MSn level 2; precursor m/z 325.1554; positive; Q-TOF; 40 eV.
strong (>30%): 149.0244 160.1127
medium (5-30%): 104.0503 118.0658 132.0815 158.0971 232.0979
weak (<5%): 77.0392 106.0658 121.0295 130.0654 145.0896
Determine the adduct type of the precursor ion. [M+H]+
What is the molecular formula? C19H20N2O3
Elucidated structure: O1COc2c1cccc2C(=O)NC1CCCN(c2ccccc2)C1
